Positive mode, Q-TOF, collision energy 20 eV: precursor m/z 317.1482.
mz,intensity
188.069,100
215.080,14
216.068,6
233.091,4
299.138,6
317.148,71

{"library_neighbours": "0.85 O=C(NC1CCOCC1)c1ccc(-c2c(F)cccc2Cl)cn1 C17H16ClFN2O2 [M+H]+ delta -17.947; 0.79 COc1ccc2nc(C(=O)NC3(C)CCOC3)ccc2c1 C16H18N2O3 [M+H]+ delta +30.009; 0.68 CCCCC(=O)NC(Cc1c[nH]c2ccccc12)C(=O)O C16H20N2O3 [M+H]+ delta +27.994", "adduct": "[M+H]+", "formula": "C15H19F3N2O2", "fragments": "299.138 C15H18F3N2O+, 233.091 C10H12F3N2O+, 215.080 C10H10F3N2+, 188.069 C9H9F3N+", "smiles": "CC(C)(C(=O)NC1CC(CO)C1)c1cccc(C(F)(F)F)n1", "name": "2-methyl-N-[(1r,3r)-3-(hydroxymethyl)cyclobutyl]-2-[6-(trifluoromethyl)pyridin-2-yl]propanamide"}
